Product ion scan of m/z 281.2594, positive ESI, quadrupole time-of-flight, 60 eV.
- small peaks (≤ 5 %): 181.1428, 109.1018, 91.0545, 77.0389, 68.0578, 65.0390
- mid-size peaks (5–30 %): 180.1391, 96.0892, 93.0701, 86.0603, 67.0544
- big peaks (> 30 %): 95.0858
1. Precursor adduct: [M+H]+
2. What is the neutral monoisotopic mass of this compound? 280.2515
3. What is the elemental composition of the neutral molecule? C17H32N2O
4. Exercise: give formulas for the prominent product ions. 180.1391 C11H18NO+; 95.0858 C7H11+; 93.0701 C7H9+; 86.0603 C4H8NO+; 67.0544 C5H7+
5. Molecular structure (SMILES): N(CCN(C(C)C)C(C)C)C(=O)CC1CC2CCC1C2
